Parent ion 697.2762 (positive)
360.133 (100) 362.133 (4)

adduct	[2M+Na]+
neutral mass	337.1426
formula	C19H19N3O3
fragments	360.133 C19H19N3NaO3+
instrument	Bruker timsTOF Pro 2
collision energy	stepped 20/40/60 eV
ccs	254.2
